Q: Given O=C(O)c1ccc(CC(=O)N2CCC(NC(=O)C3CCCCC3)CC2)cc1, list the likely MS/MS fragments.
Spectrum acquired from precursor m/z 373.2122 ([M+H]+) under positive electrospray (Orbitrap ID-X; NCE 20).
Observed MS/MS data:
| m/z | rel. int. |
|---|---|
| 263.1391 | 999 |
| 373.2122 | 418 |
| 83.0854 | 340 |
| 84.0806 | 301 |
| 145.0283 | 262 |
| 193.1700 | 189 |
| 355.2015 | 118 |
| 245.1297 | 114 |
| 246.1128 | 55 |
| 129.1021 | 36 |
| 111.0803 | 31 |
| 200.0786 | 22 |
